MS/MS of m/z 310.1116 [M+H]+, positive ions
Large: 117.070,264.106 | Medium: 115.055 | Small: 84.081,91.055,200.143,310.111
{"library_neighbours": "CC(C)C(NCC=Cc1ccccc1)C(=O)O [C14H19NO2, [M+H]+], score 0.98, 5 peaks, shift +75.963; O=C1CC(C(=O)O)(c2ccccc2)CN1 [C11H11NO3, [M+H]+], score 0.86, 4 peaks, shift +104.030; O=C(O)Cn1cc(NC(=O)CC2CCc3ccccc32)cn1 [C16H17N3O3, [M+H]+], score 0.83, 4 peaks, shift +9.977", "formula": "C15H19NO4S", "smiles": "CC1CCC(C(=O)O)N1S(=O)(=O)C1CC1c1ccccc1", "instrument": "Bruker timsTOF Pro 2", "collision_energy": "20 eV", "ccs": "166.1"}
